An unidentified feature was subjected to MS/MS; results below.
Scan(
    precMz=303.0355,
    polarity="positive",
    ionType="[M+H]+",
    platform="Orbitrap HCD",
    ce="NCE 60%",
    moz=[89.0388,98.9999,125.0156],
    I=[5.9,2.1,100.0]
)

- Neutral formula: C15H11ClN2OS
- Predicted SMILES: O=c1nc(SCc2cccc(Cl)c2)[nH]c2ccccc12
